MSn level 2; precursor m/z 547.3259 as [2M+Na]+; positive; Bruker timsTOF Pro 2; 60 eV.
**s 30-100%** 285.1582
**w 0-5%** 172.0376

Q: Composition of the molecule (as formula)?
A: C15H22N2O2
Q: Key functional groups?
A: amide; pyridine
Q: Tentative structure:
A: Cc1cccn(CC(=O)N2CCCC(C)CC2)c1=O
